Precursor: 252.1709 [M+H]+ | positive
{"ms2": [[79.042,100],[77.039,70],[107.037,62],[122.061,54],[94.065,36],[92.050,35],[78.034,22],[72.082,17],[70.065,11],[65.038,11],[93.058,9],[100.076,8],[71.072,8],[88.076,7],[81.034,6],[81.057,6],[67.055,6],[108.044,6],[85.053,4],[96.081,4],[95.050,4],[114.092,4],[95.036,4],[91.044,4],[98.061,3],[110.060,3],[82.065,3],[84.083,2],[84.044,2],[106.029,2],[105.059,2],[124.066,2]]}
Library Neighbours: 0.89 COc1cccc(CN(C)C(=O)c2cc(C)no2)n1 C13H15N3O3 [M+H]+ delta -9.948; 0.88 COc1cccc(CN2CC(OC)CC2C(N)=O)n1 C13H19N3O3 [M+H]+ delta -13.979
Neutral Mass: 251.1634
Candidate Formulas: C13H21N3O2 (+1.0 ppm), C10H22FN3O3 (-3.6 ppm), C8H22ClN7 (+4.4 ppm), C11H26NO3P (-5.6 ppm); 5 CHNOPSFCl formulas within 10 ppm
Formula: C13H21N3O2
Smiles: COc1cccc(CNCC2CN(C)CCO2)n1
Instrument: Bruker timsTOF Pro 2
Collision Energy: 60 eV
Ccs: 152.4
